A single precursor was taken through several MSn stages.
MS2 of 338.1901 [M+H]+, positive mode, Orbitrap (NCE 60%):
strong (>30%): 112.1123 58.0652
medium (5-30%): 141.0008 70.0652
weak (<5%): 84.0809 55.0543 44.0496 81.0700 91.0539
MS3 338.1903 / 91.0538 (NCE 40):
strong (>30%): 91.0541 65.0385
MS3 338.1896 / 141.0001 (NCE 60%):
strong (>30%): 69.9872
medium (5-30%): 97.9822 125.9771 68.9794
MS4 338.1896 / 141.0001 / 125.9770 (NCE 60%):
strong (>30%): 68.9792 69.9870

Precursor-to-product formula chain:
C17H28N3O2S+, minus C10H21N3O2S gives C7H7+
C17H28N3O2S+, minus C11H23N3 gives C6H5O2S+, minus CH3 gives C5H2O2S+
Give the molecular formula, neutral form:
C17H27N3O2S
Proposed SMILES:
COc1ccsc1C(=O)N1CCN(CC2CCCCN2C)CC1
